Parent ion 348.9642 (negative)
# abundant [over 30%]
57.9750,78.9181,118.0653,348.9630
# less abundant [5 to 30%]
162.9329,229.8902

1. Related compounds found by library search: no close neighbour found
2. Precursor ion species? [M-H]-
3. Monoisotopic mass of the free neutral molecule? 349.9725
4. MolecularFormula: C14H11BrN2O2S
5. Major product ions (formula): 229.8902 C6HBrNO2S-, 118.0653 C8H8N-, 78.9181 Br-, 57.9750 CNS-
6. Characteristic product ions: 78.9181 = bromide
7. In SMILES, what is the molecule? O=C(NC(=S)N1CCc2ccccc21)c1ccc(Br)o1
8. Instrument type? Orbitrap ID-X
9. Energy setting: NCE 20
